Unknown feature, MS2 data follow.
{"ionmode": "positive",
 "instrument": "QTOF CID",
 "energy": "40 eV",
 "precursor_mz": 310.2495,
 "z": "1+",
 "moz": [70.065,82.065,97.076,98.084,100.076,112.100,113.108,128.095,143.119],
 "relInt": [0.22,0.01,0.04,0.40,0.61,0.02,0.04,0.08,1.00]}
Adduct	[M+H]+
Formula	C17H31N3O2
Smiles	CCCN(C(=O)CN1CCN(CCO)CC1)C1=CCCCC1
